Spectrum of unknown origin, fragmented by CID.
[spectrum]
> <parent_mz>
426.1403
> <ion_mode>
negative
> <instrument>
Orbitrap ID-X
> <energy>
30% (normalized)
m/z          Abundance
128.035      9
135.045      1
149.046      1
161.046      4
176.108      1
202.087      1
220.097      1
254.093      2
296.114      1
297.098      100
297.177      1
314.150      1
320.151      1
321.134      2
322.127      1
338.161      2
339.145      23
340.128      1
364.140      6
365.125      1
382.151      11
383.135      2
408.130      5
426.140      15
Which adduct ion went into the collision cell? [M-H]-
What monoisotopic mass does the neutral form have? 427.1492
Formula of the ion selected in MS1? C20H20N5O6-
Identify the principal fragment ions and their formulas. 408.130 C20H18N5O5-, 382.151 C19H20N5O4-, 364.140 C19H18N5O3-, 339.145 C18H19N4O3-, 161.046 C7H5N4O-, 128.035 C5H6NO3-
The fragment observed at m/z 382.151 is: C19H20N5O4-
Which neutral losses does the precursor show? H2O (water) to 408.130, CO2 (carbon dioxide) to 382.151
What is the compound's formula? C20H21N5O6
How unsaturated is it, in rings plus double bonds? 13
Superclass/class: Carboxylic acids and derivatives / Amino acids, peptides, and analogues
Substructure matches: carboxylic acid, amide, benzene ring, pyrimidine
Top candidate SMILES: Nc1nc(=O)c2c(CCc3ccc(C(=O)NC(CCC(=O)O)C(=O)O)cc3)c[nH]c2[nH]1
